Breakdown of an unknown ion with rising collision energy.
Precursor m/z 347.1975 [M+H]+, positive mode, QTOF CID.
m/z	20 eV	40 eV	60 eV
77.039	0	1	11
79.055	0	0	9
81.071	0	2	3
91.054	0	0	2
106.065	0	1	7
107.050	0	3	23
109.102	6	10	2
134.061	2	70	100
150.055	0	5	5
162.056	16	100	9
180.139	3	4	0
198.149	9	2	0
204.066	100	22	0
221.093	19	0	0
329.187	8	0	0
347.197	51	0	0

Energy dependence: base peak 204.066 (C11H10NO3+) at low CE -> 134.061 (C8H8NO+) at high CE.
{"fragments": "221.093 C11H13N2O3+, 204.066 C11H10NO3+, 162.056 C9H8NO2+, 134.061 C8H8NO+, 107.050 C7H7O+, 77.039 C6H5+", "formula": "C19H26N2O4", "smiles": "c12ccccc1OCC(=O)N2CCC(=O)NC1CCOC(C(C)C)C1", "name": "3-(3-oxo-3,4-dihydro-2H-1,4-benzoxazin-4-yl)-N-[2-(propan-2-yl)oxan-4-yl]propanamide"}
